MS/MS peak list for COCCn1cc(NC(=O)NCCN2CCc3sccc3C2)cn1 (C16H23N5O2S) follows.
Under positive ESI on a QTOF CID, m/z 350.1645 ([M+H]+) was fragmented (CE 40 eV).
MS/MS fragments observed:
high (over 30%): 211.120 [C9H15N4O2+]. mid (5 to 30%): 99.056 [C4H7N2O+] 136.051 [C6H6N3O+] 166.069 [C9H12NS+] 168.078 [C7H10N3O2+]. low (up to 5%): 73.076 [C3H9N2+] 126.067 [C5H8N3O+] 140.083 [C6H10N3O+] 142.098 [C6H12N3O+] 153.078 [C6H9N4O+] 179.094 [C8H11N4O+] 183.096 [C9H15N2S+].
CCS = 190.4
